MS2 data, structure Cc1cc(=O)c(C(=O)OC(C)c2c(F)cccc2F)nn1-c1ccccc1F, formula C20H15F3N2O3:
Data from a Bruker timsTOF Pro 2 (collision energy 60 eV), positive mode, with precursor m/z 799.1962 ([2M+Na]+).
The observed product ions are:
227.060 313 C11H9FN2NaO+
231.056 34 C12H8FN2O2+
249.069 68
271.049 999 C12H9FN2NaO3+
